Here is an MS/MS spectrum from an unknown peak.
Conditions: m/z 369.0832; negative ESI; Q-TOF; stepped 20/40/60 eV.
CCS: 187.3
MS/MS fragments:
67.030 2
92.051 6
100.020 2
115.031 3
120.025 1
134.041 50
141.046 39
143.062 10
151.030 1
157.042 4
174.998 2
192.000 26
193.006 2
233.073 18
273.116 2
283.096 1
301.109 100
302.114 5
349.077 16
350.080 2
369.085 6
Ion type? [M-H]-. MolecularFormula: C18H15FN4O2S. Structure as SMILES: N#Cc1ccc(CS(=O)(=O)NCc2ccccc2-n2ccnc2)c(F)c1. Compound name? 1-(4-cyano-2-fluorophenyl)-N-{[2-(1H-imidazol-1-yl)phenyl]methyl}methanesulfonamide.
